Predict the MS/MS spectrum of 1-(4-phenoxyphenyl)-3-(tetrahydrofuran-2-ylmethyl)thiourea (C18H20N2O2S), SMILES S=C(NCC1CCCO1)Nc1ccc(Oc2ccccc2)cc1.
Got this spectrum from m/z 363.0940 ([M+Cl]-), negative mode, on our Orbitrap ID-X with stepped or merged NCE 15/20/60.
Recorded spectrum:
107.0371|12
184.0760|5 "C12H10NO-"
327.1173|100 "C18H19N2O2S-"
363.0955|6
